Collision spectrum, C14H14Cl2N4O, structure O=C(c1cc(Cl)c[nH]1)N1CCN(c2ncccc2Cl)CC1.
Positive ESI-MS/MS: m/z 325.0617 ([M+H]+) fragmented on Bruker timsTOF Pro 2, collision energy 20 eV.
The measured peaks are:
198.0801 | 100
224.0590 | 16
325.0619 | 15
155.0378 | 7
